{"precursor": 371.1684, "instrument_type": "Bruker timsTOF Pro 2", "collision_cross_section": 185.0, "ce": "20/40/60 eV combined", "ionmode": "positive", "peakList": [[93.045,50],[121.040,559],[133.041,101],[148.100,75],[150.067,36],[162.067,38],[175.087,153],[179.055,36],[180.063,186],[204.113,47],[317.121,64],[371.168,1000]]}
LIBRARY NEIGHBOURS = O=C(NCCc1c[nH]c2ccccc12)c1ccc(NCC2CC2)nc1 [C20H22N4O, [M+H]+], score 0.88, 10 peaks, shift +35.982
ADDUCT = [M+H]+
CANDIDATE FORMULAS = C20H20F2N4O (+1.6 ppm), C12H19FN10O3 (-3.9 ppm), C16H26ClF3N2O2 (-6.4 ppm), C16H31ClO5S (+8.2 ppm); 80 CHNOPSFCl formulas within 10 ppm
FORMULA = C20H20F2N4O
PRECURSOR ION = C20H21F2N4O+
FRAGMENTS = 317.121 C16H15F2N4O+, 204.113 C11H14N3O+, 180.063 C10H8F2N+, 175.087 C10H11N2O+, 148.100 C9H12N2+, 133.041 C7H5N2O+, 121.040 C6H5N2O+, 93.045 C5H5N2+
GROUPS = amide, benzene ring, pyridine, indole, aryl fluoride
SMILES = O=C(NCCc1c[nH]c2cc(F)cc(F)c12)c1ccc(NCC2CC2)nc1
NAME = 6-[(cyclopropylmethyl)amino]-N-[2-(4,6-difluoro-1H-indol-3-yl)ethyl]pyridine-3-carboxamide
